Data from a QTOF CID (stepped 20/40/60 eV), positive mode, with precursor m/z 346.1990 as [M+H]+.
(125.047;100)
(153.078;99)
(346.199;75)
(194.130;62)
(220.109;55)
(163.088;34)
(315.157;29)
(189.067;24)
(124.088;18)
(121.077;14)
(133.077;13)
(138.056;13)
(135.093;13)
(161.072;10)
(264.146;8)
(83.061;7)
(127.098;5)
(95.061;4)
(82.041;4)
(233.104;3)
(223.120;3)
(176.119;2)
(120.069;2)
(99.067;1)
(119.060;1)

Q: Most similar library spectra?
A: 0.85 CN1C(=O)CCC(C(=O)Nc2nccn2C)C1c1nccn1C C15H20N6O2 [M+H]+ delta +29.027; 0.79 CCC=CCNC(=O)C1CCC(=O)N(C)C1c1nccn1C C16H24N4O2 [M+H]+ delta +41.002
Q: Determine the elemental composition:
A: C16H23N7O2
Q: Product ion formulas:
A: 220.109 C11H14N3O2+; 194.130 C10H16N3O+; 163.088 C9H11N2O+; 153.078 C6H9N4O+; 125.047 C4H5N4O+
Q: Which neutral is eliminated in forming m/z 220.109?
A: C5H10N4
Q: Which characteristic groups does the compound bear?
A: amide; lactam; imidazole
Q: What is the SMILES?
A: CCn1nc(C)nc1NC(=O)C1CCC(=O)N(C)C1c1nccn1C
